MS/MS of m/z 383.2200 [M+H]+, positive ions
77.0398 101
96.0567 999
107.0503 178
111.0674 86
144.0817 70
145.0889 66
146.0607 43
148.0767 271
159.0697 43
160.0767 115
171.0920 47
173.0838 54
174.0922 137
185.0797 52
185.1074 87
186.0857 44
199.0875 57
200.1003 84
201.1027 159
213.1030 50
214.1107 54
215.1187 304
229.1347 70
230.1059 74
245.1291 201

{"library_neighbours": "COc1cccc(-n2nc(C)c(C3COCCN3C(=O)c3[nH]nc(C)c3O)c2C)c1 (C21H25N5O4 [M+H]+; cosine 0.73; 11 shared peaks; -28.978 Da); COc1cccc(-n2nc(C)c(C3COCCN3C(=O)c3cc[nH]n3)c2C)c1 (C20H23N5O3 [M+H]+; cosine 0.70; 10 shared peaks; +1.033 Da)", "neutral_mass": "382.2117", "candidate_formulas": "C15H29F3N6S (+0.2 ppm), C20H26N6O2 (+2.6 ppm), C28H27F (+8.0 ppm); 55 CHNOPSFCl formulas within 10 ppm", "formula": "C20H26N6O2", "diagnostic_ions": "77.0398 = phenyl", "groups": "methoxy; tertiary amine; benzene ring; morpholine; pyrazole", "smiles": "COc1cccc(-n2nc(C)c(C3COCCN3Cc3cnn(C)n3)c2C)c1", "instrument": "Bruker timsTOF Pro 2", "collision_energy": "60 eV", "ccs": "196.8"}
